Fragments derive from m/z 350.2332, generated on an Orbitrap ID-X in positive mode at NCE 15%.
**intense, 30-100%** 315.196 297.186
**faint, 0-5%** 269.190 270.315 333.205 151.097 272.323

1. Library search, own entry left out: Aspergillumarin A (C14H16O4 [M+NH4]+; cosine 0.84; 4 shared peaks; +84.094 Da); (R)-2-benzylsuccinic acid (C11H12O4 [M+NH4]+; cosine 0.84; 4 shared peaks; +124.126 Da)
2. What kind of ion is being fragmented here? [M+NH4]+
3. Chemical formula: C20H28O4
4. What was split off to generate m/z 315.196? H5NO
5. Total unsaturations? 7
